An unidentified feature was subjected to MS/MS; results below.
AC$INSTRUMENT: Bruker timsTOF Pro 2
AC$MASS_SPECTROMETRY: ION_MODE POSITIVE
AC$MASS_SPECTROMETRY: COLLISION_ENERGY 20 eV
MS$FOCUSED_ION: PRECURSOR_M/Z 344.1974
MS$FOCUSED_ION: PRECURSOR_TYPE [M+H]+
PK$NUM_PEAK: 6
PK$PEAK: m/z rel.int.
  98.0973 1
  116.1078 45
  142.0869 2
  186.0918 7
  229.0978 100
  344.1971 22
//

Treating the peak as [M+H]+ leaves a neutral of 344.1974 - 1.0073 = 343.1901 Da.
Taking C19H25N3O3 from the 39 candidates at 10 ppm (+1.5 ppm error, RDBE 9).
What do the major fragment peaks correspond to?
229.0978 C13H13N2O2+, loss of C6H13NO
186.0918 C12H12NO+, loss of C7H14N2O2
116.1078 C6H14NO+, loss of C13H12N2O2
Confirmed: Cc1ccc(-c2nc(CCNC(=O)N3CCCC(CO)C3)co2)cc1 (C19H25N3O3).
